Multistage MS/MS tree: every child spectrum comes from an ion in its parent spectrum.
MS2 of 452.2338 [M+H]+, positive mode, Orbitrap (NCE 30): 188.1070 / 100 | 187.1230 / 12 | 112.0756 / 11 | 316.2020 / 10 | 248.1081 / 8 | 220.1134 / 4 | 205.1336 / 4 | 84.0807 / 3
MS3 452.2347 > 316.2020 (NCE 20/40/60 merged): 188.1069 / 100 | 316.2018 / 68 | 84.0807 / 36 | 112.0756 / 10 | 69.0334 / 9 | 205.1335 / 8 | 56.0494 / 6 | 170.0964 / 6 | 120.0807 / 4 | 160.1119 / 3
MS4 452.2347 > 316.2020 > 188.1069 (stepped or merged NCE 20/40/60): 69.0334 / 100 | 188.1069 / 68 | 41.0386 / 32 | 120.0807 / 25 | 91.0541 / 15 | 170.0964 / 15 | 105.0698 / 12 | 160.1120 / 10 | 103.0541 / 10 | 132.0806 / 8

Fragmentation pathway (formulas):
C26H31FN3O3+ -(C8H5FO)-> C18H26N3O2+ -(C6H12N2O)-> C12H14NO+
Anyone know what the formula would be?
C26H30FN3O3
Structure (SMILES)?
O=C(NC(CN1CCCC1=O)c1ccccc1)C1CCCN(C(=O)Cc2ccc(F)cc2)C1
